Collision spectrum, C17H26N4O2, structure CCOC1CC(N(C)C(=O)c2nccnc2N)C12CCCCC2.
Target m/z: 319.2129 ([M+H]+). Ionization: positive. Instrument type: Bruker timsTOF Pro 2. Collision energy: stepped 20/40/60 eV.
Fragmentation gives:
strong (>30%): 121.1019 [C9H13+] 319.2142 [C17H27N4O2+]
medium (5-30%): 79.0546 [C6H7+] 93.0705 [C7H9+] 94.0405 [C4H4N3+] 165.0782 [C7H9N4O+] 167.1438 [C11H19O+] 179.0939 [C8H11N4O+]
CCS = 184.7
